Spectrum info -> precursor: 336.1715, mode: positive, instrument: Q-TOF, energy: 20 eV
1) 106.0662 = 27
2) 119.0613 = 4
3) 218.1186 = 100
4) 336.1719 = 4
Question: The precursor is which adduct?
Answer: [M+H]+
Question: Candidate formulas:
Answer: C14H27Cl2N5 (-0.4 ppm), C20H21N3O2 (+2.5 ppm), C19H26ClNO2 (-2.9 ppm), C9H23F2N5O6 (+7.7 ppm), C13H26FN5S2 (+8.5 ppm); 37 CHNOPSFCl formulas within 10 ppm
Question: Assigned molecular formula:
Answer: C20H21N3O2
Question: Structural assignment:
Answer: O=C(Nc1ccc(Cn2cnc3ccccc32)cc1)C1CCOCC1
